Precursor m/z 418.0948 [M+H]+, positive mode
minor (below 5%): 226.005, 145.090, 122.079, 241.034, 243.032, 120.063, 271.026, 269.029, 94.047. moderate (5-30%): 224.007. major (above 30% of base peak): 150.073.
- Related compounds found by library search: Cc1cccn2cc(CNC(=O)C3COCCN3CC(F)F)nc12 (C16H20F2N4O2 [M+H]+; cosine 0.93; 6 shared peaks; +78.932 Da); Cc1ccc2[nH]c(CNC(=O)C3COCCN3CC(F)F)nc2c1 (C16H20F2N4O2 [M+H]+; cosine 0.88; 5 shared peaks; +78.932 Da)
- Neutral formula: C17H22BrF2N3O2
- Number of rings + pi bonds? 7
- Putative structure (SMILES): O=C(NC1CCN(c2ccccc2Br)C1)C1COCCN1CC(F)F
- MS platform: Bruker timsTOF Pro 2
- CE: 40 eV
- CCS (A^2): 182.8
